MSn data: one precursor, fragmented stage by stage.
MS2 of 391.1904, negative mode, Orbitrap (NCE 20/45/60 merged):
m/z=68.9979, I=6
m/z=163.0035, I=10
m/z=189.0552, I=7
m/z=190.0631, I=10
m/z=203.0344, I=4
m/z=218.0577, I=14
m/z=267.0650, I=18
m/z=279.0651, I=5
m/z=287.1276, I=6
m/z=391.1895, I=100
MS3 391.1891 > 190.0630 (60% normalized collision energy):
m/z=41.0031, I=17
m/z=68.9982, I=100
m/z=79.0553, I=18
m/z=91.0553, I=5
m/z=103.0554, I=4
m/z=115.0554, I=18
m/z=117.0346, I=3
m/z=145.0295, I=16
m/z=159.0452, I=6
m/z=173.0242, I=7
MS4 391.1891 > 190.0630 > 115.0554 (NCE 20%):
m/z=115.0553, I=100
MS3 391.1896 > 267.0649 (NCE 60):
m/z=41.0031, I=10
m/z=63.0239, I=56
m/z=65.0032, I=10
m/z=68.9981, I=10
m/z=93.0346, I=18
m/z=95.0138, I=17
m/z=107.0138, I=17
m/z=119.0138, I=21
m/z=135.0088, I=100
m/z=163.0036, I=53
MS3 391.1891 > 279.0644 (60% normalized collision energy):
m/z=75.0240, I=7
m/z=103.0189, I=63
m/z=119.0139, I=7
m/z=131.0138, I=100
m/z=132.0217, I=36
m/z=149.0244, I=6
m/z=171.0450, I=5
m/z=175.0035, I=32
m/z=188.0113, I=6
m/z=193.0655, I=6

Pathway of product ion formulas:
C25H27O4- -(C14H17O)-> C11H10O3- -(C2H3O3)-> C9H7-
C25H27O4- -(C9H16)-> C16H11O4-
Adduct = [M-H]-
Formula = C25H28O4
Np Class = Shikimates and Phenylpropanoids / Flavonoids
Smiles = CC(C)=CCCC(C)=CCc1c(O)cc(O)c2c1OC(c1ccccc1)CC2=O
Name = 8-[(2E)-3,7-dimethylocta-2,6-dienyl]-5,7-dihydroxy-2-phenyl-2,3-dihydrochromen-4-one
Reported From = Helichrysum hyphocephalum, Boesenbergia rotunda
